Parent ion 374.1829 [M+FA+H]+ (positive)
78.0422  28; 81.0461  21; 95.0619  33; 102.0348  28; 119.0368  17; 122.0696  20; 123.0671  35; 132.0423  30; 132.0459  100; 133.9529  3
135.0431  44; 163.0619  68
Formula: C17H21N5O2
Precursor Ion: C18H24N5O4+
Fragments: 163.0619 C7H7N4O+; 135.0431 C8H7O2+; 132.0459 C8H6NO+; 123.0671 C5H7N4+; 95.0619 C5H7N2+
Smiles: N1(CCNc2ccnc(N(C)C)n2)Cc2ccccc2OCC1=O
Instrument: Bruker timsTOF Pro 2
Collision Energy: 60 eV
